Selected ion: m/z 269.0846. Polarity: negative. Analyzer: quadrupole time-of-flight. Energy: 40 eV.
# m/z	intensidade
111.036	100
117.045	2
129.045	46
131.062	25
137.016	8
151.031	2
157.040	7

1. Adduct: [M-H]-
2. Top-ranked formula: C14H11FN4O
3. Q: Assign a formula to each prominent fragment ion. 157.040 C9H5N2O-, 137.016 C6H2FN2O-, 131.062 C8H7N2-, 129.045 C8H5N2-, 111.036 C5H4FN2-
4. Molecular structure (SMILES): O=C(Cc1c[nH]c2ncccc12)Nc1cncc(F)c1
5. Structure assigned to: N-(5-fluoropyridin-3-yl)-2-{1H-pyrrolo[2,3-b]pyridin-3-yl}acetamide
